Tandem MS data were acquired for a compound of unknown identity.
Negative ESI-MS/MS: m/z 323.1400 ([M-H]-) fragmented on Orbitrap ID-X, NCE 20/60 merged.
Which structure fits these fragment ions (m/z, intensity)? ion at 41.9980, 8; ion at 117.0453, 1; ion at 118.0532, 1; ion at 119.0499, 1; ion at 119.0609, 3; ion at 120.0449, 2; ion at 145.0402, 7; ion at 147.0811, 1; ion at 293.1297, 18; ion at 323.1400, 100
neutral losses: CH2O (formaldehyde) to 293.1297
formula: C19H20N2O3
smiles: O=C(Nc1cnc2c(c1)COCC2)c1cccc(C2CCOC2)c1
